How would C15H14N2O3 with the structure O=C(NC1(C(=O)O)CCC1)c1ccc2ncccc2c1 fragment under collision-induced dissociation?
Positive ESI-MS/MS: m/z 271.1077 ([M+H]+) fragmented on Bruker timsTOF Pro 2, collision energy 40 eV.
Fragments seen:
Big peaks, >30%	129.058 [C9H7N+]
Mid-size peaks, 5-30%	157.054 [C10H7NO+]	158.061 [C10H8NO+]	172.076	173.072 [C10H9N2O+]	174.056	184.064 [C11H8N2O+]	197.071 [C12H9N2O+]	199.087 [C12H11N2O+]	225.103 [C14H13N2O+]	243.077 [C13H11N2O3+]
Small peaks, <5%	155.062 [C10H7N2+]	156.068 [C10H8N2+]	171.092 [C11H11N2+]	197.108 [C13H13N2+]	253.098 [C15H13N2O2+]
